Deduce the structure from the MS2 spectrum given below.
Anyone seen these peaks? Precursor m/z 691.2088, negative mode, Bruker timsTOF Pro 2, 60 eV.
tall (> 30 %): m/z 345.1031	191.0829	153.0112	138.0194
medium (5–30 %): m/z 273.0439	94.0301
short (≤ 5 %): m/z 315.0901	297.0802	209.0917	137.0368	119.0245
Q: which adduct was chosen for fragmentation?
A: [2M-H]-
Q: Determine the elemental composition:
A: C18H19ClN2O3
Q: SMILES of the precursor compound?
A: CC1(C)COC(c2cccc(Cl)c2)CN1C(=O)c1cc(O)ccn1
